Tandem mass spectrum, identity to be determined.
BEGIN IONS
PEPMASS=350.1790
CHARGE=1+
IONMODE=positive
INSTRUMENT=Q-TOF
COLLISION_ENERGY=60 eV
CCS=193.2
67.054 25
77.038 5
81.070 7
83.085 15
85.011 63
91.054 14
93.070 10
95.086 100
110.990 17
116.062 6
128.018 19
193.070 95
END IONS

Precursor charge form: [M+H]+
Identify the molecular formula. C19H27NO3S
Assigned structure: O=C(NC1CCCC(C(=O)O)CC1)c1csc(C2CCCCC2)c1
